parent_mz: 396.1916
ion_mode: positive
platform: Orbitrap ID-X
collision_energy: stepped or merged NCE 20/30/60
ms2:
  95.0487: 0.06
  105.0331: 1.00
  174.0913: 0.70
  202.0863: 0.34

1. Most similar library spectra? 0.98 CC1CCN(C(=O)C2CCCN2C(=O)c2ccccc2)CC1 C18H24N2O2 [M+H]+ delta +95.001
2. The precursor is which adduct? [M+H]+
3. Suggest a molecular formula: C22H25N3O4
4. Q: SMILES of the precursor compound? O=C(NC1CCN(C(=O)c2ccoc2)CC1)C1CCCN1C(=O)c1ccccc1
